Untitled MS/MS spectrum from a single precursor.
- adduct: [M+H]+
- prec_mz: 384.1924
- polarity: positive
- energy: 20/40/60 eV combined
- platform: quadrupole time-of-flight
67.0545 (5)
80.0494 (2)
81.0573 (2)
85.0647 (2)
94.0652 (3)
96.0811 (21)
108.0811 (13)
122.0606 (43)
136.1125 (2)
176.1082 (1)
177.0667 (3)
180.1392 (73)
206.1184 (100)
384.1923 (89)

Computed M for [M+H]+: 384.1924 - 1.0073 = 383.1851
My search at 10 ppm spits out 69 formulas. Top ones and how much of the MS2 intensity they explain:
C14H25N9O2S -0.2 ppm, 99%
C18H26FN3O5 -1.4 ppm, 99%
C21H25N3O4 +1.6 ppm, 99%
Candidate C21H25N3O4 preferred (+1.6 ppm, RDBE 11); candidates such as C14H25N9O2S achieve the same coverage only with more heteroatom kinds.
Identify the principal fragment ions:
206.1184 C12H16NO2+, loss of C9H10N2O2
180.1392 C11H18NO+, loss of C10H8N2O3
122.0606 C7H8NO+, loss of C14H18N2O3
108.0811 C7H10N+, loss of C14H16N2O4
96.0811 C6H10N+, loss of C15H16N2O4
Parts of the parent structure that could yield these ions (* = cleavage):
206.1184 *C(=O)c1cc(C)n(C2CCOCC2)c1C
180.1392 *c1cc(C)n(C2CCOCC2)c1C
122.0606 *C(=O)c1cc(C)n(*)c1C
96.0811 *c1cc(C)n(*)c1C
Record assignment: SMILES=c1(C)c(C(=O)Nc2ccc3c(c2)NC(=O)C(C)O3)cc(C)n1C1CCOCC1; formula=C21H25N3O4
